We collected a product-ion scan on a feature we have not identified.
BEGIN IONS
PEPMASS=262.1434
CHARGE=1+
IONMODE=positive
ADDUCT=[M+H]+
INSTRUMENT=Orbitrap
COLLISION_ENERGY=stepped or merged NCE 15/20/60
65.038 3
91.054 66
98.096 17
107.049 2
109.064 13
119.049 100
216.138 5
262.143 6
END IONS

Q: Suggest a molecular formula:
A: C15H19NO3
Q: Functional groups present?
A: carboxylic acid; amide; benzene ring
Q: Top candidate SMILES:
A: OC(=O)C1(NC(=O)c2ccccc2C)CCCCC1
